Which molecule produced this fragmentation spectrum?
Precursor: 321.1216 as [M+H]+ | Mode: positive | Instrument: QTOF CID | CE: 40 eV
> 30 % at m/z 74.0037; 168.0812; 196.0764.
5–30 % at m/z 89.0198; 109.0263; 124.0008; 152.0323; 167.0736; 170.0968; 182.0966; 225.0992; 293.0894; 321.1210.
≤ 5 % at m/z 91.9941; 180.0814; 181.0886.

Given [M+H]+, one obtains M = 321.1216 - 1.0073 = 320.1143 Da.
At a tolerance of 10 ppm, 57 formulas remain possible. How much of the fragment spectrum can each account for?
C17H15F3N2O +2.1 ppm, 98%
C7H13F5N8O +3.4 ppm, 91%
C9H14F2N8O3 -4.3 ppm, 90%
Fragment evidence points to C17H15F3N2O; deviation +2.1 ppm, 10 rings plus double bonds.
Here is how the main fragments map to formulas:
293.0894 C15H12F3N2O+, loss of ethylene (C2H4)
196.0764 C13H10NO+, loss of C4H6F3N
170.0968 C12H12N+, loss of C5H4F3NO
168.0812 C12H10N+, loss of C5H6F3NO
152.0323 C5H5F3NO+, loss of C12H11N
124.0008 C3HF3NO+, loss of C14H15N
109.0263 C4H4F3+, loss of C13H12N2O
89.0198 C4H3F2+, loss of C13H13FN2O
Substructures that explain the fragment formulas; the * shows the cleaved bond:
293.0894 *C(N(*)C(=O)c1cccc(-c2ccccn2)c1C)C(F)(F)F
196.0764 *C(=O)c1cccc(-c2ccccn2)c1C
170.0968 *c1cccc(-c2ccccn2)c1C
168.0812 *c1cccc(-c2ccccn2)c1C
So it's c1cccc(-c2cccc(C(=O)N3CCC3C(F)(F)F)c2C)n1, which fits C17H15F3N2O.
